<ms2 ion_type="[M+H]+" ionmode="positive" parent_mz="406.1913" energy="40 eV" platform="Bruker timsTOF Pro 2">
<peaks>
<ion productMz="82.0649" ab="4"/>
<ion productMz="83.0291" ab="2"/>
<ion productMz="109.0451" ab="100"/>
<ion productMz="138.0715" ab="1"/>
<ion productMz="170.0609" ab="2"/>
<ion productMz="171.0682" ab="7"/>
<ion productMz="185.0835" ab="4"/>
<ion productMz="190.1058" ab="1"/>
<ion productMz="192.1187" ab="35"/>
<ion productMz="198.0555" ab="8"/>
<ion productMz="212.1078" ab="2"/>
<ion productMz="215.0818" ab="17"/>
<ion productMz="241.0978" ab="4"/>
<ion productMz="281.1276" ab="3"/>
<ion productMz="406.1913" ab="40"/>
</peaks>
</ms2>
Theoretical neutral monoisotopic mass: 405.1853
PRECURSOR_FORMULA: C24H25FN3O2+
Determine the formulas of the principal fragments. 215.0818 C12H11N2O2+, 198.0555 C12H8NO2+, 192.1187 C12H15FN+, 171.0682 C11H9NO+, 109.0451 C7H6F+
Fragment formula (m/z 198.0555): C12H8NO2+
Loss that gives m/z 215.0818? C12H14FN
What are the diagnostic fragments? 109.0451 = fluorobenzyl
Which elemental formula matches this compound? C24H24FN3O2
What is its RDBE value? 14
List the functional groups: amide; tertiary amine; benzene ring; pyridine; piperidine; aryl fluoride
Deduced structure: O=C(NC1CCN(Cc2ccccc2F)CC1)c1cccc(Oc2ccncc2)c1
